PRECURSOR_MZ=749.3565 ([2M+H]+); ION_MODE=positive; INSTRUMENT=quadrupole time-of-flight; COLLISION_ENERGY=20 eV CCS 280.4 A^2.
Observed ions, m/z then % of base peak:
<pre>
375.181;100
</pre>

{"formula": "C22H22N4O2", "precursor_ion": "C44H45N8O4+", "fragments": "375.181 C22H23N4O2+"}
